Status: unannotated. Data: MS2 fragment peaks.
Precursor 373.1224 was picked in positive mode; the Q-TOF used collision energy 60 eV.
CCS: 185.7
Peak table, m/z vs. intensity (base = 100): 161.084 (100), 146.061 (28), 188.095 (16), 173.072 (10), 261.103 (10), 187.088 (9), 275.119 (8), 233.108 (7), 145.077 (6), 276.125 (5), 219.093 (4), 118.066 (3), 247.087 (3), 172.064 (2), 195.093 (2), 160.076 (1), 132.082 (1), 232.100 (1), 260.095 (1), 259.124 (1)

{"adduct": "[M+H]+", "formula": "C19H20N2O4S", "smiles": "CCc1cc(=O)c2cc(NS(=O)(=O)c3cccc(COC)c3)ccc2[nH]1"}
